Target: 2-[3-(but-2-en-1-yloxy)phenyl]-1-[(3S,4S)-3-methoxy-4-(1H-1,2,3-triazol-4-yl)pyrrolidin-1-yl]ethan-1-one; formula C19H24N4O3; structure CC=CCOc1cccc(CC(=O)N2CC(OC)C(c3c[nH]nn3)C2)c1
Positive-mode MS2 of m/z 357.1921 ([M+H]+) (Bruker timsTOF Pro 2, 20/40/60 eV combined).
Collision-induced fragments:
INTENSE at m/z 107.0506, 137.0832, 169.1094, 303.1460, 357.1929.
MODERATE at m/z 77.0393, 80.0504, 82.0658, 92.0502, 105.0707, 109.0769, 112.0765, 124.0767, 161.0972, 223.1559.
FAINT at m/z 79.0552.
CCS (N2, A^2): 192.8
